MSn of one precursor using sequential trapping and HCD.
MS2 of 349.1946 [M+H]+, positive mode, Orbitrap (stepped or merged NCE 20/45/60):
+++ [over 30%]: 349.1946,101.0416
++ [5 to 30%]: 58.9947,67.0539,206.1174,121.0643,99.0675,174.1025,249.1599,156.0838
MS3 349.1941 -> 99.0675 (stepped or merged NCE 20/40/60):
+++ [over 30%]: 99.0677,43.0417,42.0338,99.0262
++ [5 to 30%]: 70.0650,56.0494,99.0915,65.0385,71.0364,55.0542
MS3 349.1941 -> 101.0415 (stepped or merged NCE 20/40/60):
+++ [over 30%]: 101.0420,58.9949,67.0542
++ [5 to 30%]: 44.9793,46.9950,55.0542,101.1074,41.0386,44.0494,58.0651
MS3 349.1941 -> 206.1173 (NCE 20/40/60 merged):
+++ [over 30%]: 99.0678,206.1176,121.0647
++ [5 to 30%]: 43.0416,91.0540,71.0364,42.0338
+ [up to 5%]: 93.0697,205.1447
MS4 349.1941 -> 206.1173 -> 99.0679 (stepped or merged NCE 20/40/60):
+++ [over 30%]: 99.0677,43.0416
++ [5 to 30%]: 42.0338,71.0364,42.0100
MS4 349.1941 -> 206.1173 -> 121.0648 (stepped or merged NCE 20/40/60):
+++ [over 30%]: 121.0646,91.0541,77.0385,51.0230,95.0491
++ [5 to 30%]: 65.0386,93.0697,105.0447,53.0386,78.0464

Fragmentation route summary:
C19H29N2O2S+ -(C14H20NOS)-> C5H9NO+
C19H29N2O2S+ -(C14H20N2O2)-> C5H9S+
C19H29N2O2S+ -(C7H13NS)-> C12H16NO2+ -(C7H7O)-> C5H9NO+
C19H29N2O2S+ -(C7H13NS)-> C12H16NO2+ -(C4H7NO)-> C8H9O+
Q: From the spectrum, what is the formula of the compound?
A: C19H28N2O2S
Q: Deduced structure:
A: Cc1ccccc1OCC(=O)N1CCCN(C2CCSCC2)CC1
